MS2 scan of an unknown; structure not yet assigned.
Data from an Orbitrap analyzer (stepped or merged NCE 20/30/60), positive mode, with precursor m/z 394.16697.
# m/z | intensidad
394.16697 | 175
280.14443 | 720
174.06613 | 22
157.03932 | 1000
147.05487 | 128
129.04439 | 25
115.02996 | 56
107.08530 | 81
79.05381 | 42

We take [M+H]+, so the intact neutral weighs 394.16697 - 1.0073 = 393.1597 Da.
Mass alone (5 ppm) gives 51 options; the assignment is C21H20FN5O2, error -1.0 ppm, RDBE 14.
Product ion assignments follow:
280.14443 C17H18N3O+, loss of C4H3FN2O
157.03932 C9H5N2O+, loss of C12H16FN3O
147.05487 C8H7N2O+, loss of C13H14FN3O
115.02996 C4H4FN2O+, loss of C17H17N3O
107.08530 C8H11+, loss of C13H10FN5O2
79.05381 C6H7+, loss of C15H14FN5O2
Fragmentation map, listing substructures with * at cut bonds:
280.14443 *CC12CCCC1CN(C(=O)c1ccc3nccnc3c1)C2
157.03932 *C(=O)c1ccc2nccnc2c1
115.02996 *Oc1ncc(F)cn1
Record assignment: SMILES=O=C(c1ccc2nccnc2c1)N1CC2CCCC2(COc2ncc(F)cn2)C1; formula=C21H20FN5O2
